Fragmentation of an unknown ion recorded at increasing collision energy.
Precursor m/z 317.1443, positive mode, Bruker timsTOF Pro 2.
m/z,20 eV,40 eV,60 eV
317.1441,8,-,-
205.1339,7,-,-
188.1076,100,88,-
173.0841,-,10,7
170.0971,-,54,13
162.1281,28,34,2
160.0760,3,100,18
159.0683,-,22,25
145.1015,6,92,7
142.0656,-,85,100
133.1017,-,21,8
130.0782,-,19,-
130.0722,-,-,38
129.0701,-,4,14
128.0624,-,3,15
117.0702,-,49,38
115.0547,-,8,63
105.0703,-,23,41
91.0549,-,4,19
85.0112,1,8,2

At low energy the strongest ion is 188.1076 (C12H14NO+), but at high energy 142.0656 (C10H8N+) outgrows it.
Q: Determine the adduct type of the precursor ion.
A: [M+H]+
Q: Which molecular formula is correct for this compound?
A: C16H20N4OS
Q: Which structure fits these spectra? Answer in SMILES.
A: C(C)(NC(=O)N1CCc2cc(CC)ccc2C1)c1csnn1
